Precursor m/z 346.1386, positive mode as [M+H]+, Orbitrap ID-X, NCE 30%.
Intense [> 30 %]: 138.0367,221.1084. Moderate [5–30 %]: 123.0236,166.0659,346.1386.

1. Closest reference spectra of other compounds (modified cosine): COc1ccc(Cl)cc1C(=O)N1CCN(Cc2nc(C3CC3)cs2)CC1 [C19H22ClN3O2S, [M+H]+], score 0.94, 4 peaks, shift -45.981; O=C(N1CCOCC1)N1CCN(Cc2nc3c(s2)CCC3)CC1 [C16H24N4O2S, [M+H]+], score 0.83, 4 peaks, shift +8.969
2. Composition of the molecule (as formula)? C18H20FN3OS
3. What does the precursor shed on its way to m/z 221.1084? C6H7NS
4. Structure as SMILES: O=C(c1ccc(F)cc1)N1CCN(Cc2nc(C3CC3)cs2)CC1
